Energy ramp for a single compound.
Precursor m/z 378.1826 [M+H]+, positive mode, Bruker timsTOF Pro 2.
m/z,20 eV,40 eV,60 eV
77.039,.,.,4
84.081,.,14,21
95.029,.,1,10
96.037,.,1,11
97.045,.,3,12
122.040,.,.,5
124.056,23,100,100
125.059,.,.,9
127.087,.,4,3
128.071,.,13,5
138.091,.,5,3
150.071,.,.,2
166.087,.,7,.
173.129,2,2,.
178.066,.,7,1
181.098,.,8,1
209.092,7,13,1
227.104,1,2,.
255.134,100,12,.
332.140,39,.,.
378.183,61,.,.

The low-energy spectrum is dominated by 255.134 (C12H19N2O4+), the high-energy spectrum by 124.056 (C7H7FN+).
fragments	332.140 C17H19FN3O3+; 255.134 C12H19N2O4+; 209.092 C10H13N2O3+; 128.071 C6H10NO2+; 124.056 C7H7FN+; 97.045 C6H6F+; 96.037 C6H5F+; 84.081 C5H10N+
formula	C19H24FN3O4
smiles	CCOC(=O)NC1CCCN(C(=O)C2CC(=O)N(c3ccc(F)cc3)C2)C1
